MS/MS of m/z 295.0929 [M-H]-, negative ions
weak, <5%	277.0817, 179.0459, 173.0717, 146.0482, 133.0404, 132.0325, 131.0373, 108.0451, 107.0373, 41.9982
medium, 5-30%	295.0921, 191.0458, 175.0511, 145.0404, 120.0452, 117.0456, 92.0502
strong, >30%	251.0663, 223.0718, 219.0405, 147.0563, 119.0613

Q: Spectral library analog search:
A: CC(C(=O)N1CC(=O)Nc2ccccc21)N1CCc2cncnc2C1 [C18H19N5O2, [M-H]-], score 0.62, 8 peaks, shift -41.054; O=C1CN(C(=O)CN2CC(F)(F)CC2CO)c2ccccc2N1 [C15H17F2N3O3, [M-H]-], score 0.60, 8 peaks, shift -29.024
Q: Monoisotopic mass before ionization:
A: 296.1008
Q: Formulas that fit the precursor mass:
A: C11H18F2N2O3S (-1.5 ppm), C13H16N2O6 (-2.2 ppm), C14H17FN2O2S (+2.4 ppm), C13H19ClF2O3 (+3.7 ppm), C11H16ClF3N4 (-4.7 ppm); 19 CHNOPSFCl formulas within 5 ppm
Q: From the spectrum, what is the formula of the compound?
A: C13H16N2O6
Q: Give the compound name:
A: N--Formylantimycic acid methyl ester
Q: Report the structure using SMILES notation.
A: C(=O)(OC)C(NC(=O)c1cccc(NC=O)c1O)C(C)O
Q: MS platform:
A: Orbitrap ID-X
Q: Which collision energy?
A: merged NCE 20/30/60
